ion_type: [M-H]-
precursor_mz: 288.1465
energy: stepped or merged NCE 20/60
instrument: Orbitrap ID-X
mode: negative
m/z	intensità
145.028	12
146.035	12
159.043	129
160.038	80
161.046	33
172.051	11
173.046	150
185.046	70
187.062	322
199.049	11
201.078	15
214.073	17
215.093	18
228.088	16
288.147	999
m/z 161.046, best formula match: C7H5N4O-
What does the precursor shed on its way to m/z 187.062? C5H11NO
So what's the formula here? C14H19N5O2
rdbe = 8
Propose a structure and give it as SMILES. COCCN1CCN(c2nccc3c(=O)[nH]cnc23)CC1
